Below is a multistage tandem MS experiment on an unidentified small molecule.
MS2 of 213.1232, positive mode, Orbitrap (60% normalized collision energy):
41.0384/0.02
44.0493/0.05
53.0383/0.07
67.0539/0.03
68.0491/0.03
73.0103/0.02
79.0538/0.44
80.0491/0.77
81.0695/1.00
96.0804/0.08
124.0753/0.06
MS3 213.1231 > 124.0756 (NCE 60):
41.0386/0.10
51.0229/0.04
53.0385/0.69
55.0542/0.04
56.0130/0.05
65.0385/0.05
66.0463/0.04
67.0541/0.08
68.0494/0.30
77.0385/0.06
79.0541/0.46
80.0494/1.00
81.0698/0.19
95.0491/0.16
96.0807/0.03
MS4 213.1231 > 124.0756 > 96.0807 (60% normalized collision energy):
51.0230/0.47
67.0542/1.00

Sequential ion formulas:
C10H17N2O3+ -(C3H7NO2)-> C7H10NO+ -(CO)-> C6H10N+
How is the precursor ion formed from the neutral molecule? [M+H]+. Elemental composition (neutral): C10H16N2O3. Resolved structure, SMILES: CC(NC(=O)N1CC2CCC1C2)C(=O)O.
